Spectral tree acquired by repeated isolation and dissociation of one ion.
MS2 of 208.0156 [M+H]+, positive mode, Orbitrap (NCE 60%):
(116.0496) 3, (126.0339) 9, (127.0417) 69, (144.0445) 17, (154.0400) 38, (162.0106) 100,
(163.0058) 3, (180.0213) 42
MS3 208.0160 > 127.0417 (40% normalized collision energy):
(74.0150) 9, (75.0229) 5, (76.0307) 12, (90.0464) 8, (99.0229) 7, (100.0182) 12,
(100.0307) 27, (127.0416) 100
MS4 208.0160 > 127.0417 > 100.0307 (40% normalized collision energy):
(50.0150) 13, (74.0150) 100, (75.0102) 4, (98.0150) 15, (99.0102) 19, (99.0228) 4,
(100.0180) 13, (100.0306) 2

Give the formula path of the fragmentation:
C10H7ClNO2+ -(CH2ClO2)-> C9H5N+ -(CHN)-> C8H4+
1. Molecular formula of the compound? C10H6ClNO2
2. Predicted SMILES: O=C(O)c1nc2ccccc2cc1Cl
